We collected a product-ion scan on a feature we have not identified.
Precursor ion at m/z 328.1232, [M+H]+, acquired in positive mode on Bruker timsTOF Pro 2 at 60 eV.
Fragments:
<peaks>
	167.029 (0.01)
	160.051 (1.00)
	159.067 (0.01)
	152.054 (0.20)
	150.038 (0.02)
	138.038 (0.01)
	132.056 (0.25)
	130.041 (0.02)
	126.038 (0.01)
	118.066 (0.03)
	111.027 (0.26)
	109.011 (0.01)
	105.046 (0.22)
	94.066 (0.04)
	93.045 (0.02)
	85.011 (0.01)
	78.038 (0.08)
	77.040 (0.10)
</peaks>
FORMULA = C16H17N5OS
SMILES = Cc1ccn2ncc(C(=O)NC3CCCc4nc(C)sc43)c2n1
